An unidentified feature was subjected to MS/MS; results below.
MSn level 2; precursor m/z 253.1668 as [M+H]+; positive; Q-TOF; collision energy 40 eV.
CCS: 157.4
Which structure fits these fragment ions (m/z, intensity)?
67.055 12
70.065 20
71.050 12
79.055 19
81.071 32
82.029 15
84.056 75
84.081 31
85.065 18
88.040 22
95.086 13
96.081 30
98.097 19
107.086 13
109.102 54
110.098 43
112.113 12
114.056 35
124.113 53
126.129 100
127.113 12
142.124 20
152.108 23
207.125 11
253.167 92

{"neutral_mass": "252.1586", "precursor_ion": "C12H21N4O2+", "diagnostic_ions": "84.081 = tetrahydropyridinium (piperidine type)", "formula": "C12H20N4O2", "groups": "amide; alcohol; piperidine", "smiles": "c1(C(=O)N2CCCC(CC)(CO)C2)cnnn1C"}
